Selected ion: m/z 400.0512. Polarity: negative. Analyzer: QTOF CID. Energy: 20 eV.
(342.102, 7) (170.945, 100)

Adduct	[M+HCOO]-
Formula	C14H18BrN3O3
Smiles	CC(CNC(=O)N1CCNC(=O)C1)Oc1ccccc1Br
Name	N-[2-(2-bromophenoxy)propyl]-3-oxopiperazine-1-carboxamide
